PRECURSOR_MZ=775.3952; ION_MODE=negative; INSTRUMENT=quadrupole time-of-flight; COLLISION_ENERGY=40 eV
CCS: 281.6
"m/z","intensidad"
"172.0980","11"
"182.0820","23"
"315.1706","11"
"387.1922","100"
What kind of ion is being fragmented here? [2M-H]-. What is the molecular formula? C21H28N2O5. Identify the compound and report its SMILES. Cc1cccc(N2CC(C(=O)N(CCC(=O)O)C3CCOCC3)CC2=O)c1C.
